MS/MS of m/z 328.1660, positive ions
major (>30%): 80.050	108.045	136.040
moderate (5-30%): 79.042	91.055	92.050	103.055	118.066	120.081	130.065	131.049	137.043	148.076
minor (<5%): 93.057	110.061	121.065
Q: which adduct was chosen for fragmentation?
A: [M+H]+
Q: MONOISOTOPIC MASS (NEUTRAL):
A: 327.1583
Q: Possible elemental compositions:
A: C18H21N3O3 (+1.3 ppm), C13H24F3N3OS (-1.5 ppm), C14H27ClFNO4 (-7.8 ppm); 36 CHNOPSFCl formulas within 10 ppm
Q: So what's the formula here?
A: C18H21N3O3
Q: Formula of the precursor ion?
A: C18H22N3O3+
Q: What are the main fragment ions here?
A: 148.076 C9H10NO+; 136.040 C7H6NO2+; 108.045 C6H6NO+; 92.050 C6H6N+; 80.050 C5H6N+
Q: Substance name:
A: 2-ethoxy-6-methyl-N-[(2R,3S)-2-(pyridin-3-yl)oxolan-3-yl]pyridine-3-carboxamide
Q: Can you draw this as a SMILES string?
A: CCOc1nc(C)ccc1C(=O)NC1CCOC1c1cccnc1
Q: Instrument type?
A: Bruker timsTOF Pro 2
Q: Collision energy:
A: 60 eV
Q: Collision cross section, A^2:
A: 184.2
